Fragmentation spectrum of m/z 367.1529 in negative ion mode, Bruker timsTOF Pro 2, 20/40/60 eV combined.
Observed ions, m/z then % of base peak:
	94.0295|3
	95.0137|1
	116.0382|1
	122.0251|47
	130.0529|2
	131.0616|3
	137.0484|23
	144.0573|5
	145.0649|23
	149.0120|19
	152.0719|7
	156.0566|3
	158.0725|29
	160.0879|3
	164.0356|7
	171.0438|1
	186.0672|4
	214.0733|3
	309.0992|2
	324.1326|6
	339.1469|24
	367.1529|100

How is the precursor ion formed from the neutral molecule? [M-H]-
Mass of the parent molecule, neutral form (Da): 368.1597
Assign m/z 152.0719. C8H10NO2-
Give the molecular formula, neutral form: C18H20N6O3
Present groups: amide, methoxy, aniline nitrogen, benzene ring
Can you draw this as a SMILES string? c1cc(NCC(=O)Nc2cc(OC)ccc2OC)cc(-n2nnnc2C)c1
